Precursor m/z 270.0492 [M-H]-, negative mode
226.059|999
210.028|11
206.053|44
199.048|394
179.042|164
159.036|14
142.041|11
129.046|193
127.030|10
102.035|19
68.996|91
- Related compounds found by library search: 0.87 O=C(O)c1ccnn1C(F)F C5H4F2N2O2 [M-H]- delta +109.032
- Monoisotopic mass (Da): 271.0569
- Formulas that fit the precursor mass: C10H19Cl2NOS (+0.1 ppm), C11H8F3N3O2 (-1.4 ppm), C8H9N5O6 (+4.4 ppm); 16 CHNOPSFCl formulas within 5 ppm
- What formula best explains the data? C11H8F3N3O2
- Structure, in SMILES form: O=C(O)CNc1nc(C(F)(F)F)nc2ccccc12
- MS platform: Orbitrap ID-X
- Which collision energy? NCE 30%
